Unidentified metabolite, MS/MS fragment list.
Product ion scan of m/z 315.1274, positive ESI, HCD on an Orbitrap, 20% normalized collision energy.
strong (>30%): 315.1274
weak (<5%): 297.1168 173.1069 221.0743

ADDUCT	[M+H]+
FORMULA	C16H18N4OS
SMILES	Cc1nc(C(=O)N2CCC3CN(c4ccccn4)CC32)cs1
